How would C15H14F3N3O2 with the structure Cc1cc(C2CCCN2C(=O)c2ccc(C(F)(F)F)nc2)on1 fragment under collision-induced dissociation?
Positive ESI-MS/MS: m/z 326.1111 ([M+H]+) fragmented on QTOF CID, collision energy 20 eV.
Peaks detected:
326.1113 999 C15H15F3N3O2+
306.1053 120 C15H14F2N3O2+
285.0845 208
243.0741 216 C11H10F3N2O+
174.0163 291 C7H3F3NO+
136.0760 440 C8H10NO+
135.0919 48 C8H11N2+
CCS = 167.0
